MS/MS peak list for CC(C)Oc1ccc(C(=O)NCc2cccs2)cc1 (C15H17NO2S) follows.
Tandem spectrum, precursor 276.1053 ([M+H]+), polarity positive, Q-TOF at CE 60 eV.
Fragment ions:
65.039;0.06 68.980;0.04
93.034;0.23 97.011;1.00
121.029;0.19
CCS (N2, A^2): 169.0
